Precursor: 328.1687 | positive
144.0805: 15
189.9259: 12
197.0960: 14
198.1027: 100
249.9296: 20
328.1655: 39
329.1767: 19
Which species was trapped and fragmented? [M]+. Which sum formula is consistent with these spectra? C21H20N4. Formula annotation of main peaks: 198.1027 C12H12N3+, 144.0805 C10H10N+. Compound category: Organoheterocyclic compounds > Indoles and derivatives > Tryptamines and derivatives. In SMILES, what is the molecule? c1ccc2c(CCNc3ccc(Nc4ccncc4)cc3)c[nH]c2c1. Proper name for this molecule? Serdemetan. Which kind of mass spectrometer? Orbitrap ID-X. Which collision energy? NCE 20%.
